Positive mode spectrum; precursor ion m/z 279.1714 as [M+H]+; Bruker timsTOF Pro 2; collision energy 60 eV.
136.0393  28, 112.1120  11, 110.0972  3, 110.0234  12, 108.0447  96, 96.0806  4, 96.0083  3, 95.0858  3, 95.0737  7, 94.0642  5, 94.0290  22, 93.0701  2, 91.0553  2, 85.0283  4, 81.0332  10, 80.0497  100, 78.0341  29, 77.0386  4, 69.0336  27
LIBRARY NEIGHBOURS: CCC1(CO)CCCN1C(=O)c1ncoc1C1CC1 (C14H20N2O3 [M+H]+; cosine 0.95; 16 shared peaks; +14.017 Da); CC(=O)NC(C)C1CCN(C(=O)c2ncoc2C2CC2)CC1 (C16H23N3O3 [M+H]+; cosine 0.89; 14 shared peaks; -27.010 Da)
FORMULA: C15H22N2O3
PRECURSOR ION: C15H23N2O3+
FRAGMENTS: 136.0393 C7H6NO2+, 112.1120 C7H14N+, 110.0234 C5H4NO2+, 108.0447 C6H6NO+, 94.0290 C5H4NO+, 80.0497 C5H6N+, 78.0341 C5H4N+, 69.0336 C4H5O+
SMILES: C1CC1c1ocnc1C(=O)N1CCC(C)(COC)CC1
